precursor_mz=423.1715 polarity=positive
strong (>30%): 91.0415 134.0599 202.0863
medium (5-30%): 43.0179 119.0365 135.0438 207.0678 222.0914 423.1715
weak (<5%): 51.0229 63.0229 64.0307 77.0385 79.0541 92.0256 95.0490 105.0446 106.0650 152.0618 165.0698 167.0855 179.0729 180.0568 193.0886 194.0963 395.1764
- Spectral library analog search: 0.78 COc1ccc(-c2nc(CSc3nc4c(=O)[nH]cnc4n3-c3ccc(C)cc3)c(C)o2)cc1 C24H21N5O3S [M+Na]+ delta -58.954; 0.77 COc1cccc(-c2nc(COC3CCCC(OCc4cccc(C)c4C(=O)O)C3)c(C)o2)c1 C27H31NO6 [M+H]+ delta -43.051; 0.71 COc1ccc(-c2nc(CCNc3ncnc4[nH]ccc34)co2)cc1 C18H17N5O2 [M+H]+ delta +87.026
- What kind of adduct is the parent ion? [M+H-H2O]+
- Provide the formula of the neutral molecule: C27H24N2O4
- Assigned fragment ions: 222.0914 C15H12NO+; 202.0863 C12H12NO2+; 134.0599 C8H8NO+; 119.0365 C7H5NO+; 91.0415 C6H5N+
- Identify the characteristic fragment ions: 77.0385 = phenyl
- Candidate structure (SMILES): COc1ccc(-c2nc(CN3C(=O)C(O)(c4ccc(C)cc4)c4ccccc43)c(C)o2)cc1
- MS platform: Orbitrap ID-X, MSn scans merged into one pseudo-MS2
- CE: stepped or merged NCE 20/30/40/60
